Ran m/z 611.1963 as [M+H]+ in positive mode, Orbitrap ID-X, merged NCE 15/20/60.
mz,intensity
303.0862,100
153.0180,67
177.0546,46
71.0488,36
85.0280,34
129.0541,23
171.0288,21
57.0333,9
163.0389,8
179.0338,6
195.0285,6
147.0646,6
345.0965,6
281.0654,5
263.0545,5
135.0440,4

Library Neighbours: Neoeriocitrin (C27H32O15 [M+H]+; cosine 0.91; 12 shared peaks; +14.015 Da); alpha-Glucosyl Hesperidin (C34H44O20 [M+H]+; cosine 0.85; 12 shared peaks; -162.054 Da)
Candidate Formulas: C28H34O15 (-1.2 ppm), C31H35N2O7PS (-2.0 ppm), C21H39O18P (+2.7 ppm), C34H34F3O3PS (-4.6 ppm); 451 CHNOPSFCl formulas within 5 ppm
Formula: C28H34O15
Fragments: 303.0862 C16H15O6+, 177.0546 C10H9O3+, 153.0180 C7H5O4+
Smiles: OC1C(COC2OC(C)C(O)C(O)C2O)OC(Oc2cc(O)c3c(c2)OC(c2ccc(OC)c(O)c2)CC3=O)C(O)C1O
Name: hesperidin
Main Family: Rutaceae
